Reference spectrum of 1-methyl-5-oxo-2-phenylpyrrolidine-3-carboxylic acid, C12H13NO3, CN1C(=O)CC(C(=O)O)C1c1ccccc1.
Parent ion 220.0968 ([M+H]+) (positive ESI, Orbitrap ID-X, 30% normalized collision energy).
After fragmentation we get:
```
58.0287 / 555 "C2H4NO+"
91.0542 / 122 "C7H7+"
117.0699 / 999 "C9H9+"
120.0808 / 123 "C8H10N+"
143.0492 / 777 "C10H7O+"
174.0915 / 402 "C11H12NO+"
176.1072 / 198 "C11H14NO+"
202.0864 / 505 "C12H12NO2+"
```
